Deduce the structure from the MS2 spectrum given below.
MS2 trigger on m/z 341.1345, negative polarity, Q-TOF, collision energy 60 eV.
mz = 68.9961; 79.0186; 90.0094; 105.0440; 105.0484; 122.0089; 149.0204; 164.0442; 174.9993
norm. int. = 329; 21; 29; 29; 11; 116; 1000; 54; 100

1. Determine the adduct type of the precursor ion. [M-H]-
2. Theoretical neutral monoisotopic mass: 342.1416
3. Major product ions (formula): 164.0442 C5H5F3N3-; 68.9961 CF3-
4. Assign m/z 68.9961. CF3-
5. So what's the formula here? C14H17F3N6O
6. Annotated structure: CN(C)c1ccnc(CNC(=O)Nc2cn(C)nc2C(F)(F)F)c1
7. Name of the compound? 1-{[4-(dimethylamino)pyridin-2-yl]methyl}-3-[1-methyl-3-(trifluoromethyl)-1H-pyrazol-4-yl]urea
